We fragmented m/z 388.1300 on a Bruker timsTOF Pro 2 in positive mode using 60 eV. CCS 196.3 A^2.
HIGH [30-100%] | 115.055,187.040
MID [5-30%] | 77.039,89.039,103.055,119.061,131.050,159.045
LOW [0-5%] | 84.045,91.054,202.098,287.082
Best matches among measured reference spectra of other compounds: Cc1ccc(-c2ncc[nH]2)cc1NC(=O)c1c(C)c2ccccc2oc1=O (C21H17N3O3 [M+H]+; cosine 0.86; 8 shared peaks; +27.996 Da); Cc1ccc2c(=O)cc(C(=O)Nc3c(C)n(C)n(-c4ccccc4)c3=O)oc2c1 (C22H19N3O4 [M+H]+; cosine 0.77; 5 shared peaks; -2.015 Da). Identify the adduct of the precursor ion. [M+H]+. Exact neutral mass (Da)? 387.1219. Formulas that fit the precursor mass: C14H24ClF6NS (+1.3 ppm), C22H17N3O4 (+2.1 ppm), C15H25F3NO3PS (-4.6 ppm); 128 CHNOPSFCl formulas within 10 ppm. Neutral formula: C22H17N3O4. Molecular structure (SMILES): Cc1cc(=O)[nH]c(-c2cccc(NC(=O)c3c(C)c4ccccc4oc3=O)c2)n1.
